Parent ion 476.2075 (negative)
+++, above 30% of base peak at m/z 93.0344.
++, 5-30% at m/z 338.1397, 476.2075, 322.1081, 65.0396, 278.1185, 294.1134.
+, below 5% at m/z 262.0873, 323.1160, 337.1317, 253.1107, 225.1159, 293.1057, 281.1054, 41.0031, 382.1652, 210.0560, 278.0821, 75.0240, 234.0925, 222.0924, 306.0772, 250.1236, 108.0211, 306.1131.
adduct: [M-H]-
formula: C28H31NO6
rdbe: 14
smiles: COc1ccc(C2C(C(=O)OCCOc3ccccc3)=C(C)NC3=C2C(=O)CC(C)(C)C3)cc1O
instrument: Orbitrap ID-X, MSn scans merged into one pseudo-MS2
collision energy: stepped or merged NCE 20/40/45/60
